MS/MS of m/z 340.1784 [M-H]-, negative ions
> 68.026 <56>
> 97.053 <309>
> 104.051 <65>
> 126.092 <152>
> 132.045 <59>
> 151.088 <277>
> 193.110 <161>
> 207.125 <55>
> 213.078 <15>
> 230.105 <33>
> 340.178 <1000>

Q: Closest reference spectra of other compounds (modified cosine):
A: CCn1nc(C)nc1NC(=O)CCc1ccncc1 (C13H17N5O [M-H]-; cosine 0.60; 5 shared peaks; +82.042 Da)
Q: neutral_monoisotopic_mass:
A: 341.1852
Q: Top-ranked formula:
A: C18H23N5O2
Q: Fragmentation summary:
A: 193.110 C9H13N4O-; 132.045 C8H6NO-; 126.092 C7H12NO-; 104.051 C7H6N-; 97.053 C3H5N4-
Q: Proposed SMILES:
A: CC(CC(=O)Nc1ncn(CC(=O)NCc2ccccc2)n1)C1CC1
Q: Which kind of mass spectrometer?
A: Bruker timsTOF Pro 2
Q: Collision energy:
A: 20 eV
Q: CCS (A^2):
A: 190.5
